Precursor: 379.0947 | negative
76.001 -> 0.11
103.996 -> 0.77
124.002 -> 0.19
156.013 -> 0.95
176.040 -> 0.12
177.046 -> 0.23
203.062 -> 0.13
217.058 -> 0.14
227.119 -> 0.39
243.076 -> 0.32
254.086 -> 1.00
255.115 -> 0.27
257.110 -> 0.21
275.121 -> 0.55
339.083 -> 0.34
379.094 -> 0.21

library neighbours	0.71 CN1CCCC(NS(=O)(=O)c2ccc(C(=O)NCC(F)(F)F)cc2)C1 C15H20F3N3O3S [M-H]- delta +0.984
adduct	[M-H]-
neutral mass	380.1018
formula	C15H19F3N2O4S
precursor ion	C15H18F3N2O4S-
smiles	C1CC(NS(=O)(=O)c2ccc(C(=O)NCC(F)(F)F)cc2)CCC1O
name	4-[(4-hydroxycyclohexyl)sulfamoyl]-N-(2,2,2-trifluoroethyl)benzamide
instrument	Bruker timsTOF Pro 2
collision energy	40 eV
ccs	188.5
